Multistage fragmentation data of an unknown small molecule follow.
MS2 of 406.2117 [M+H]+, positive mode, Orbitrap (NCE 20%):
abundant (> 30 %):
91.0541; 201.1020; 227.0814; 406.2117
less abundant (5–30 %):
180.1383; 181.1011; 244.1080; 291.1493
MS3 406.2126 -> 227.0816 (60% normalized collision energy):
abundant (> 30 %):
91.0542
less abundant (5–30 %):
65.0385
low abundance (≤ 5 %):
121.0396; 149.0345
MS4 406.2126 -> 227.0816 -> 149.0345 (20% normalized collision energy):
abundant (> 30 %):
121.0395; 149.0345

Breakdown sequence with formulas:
C24H28N3O3+ -(C11H17NO)-> C13H11N2O2+ -(C6H6)-> C7H5N2O2+
{"formula": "C24H27N3O3", "smiles": "CC(C)(COCc1ccccc1)NC(=O)Nc1ccc(=O)n(Cc2ccccc2)c1"}
